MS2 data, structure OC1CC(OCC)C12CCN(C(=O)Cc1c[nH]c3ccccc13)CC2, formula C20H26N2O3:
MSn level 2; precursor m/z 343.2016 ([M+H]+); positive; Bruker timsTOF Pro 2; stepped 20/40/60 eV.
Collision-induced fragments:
77.039 [3%] [C6H5+], 93.070 [3%] [C7H9+], 103.055 [4%] [C8H7+], 122.097 [8%] [C8H12N+], 130.066 [76%] [C9H8N+], 140.107 [3%] [C8H14NO+], 186.149 [42%] [C10H20NO2+], 343.203 [100%] [C20H27N2O3+]
